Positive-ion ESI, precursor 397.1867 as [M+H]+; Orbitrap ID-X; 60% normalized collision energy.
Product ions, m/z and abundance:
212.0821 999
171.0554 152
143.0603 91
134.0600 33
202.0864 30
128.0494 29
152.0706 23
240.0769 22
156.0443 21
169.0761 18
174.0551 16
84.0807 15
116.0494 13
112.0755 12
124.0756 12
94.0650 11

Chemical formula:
C21H24N4O4
Structural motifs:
ester; amide; benzene ring; indole; piperidine
Canonical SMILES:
CCOC(=O)C1CCCN(C(=O)Cn2ccc3ccc(-c4nnc(C)o4)cc32)C1
What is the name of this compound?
ETHYL 1-{2-[6-(5-METHYL-1,3,4-OXADIAZOL-2-YL)-1H-INDOL-1-YL]ACETYL}PIPERIDINE-3-CARBOXYLATE
